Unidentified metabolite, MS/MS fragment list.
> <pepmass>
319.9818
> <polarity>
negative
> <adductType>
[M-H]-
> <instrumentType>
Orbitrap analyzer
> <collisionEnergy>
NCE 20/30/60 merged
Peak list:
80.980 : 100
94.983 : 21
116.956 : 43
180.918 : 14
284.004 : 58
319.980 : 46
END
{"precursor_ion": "C11H11ClNO4S2-", "formula": "C11H12ClNO4S2", "smiles": "COC(CNS(=O)(=O)c1ccc(Cl)s1)c1ccco1"}
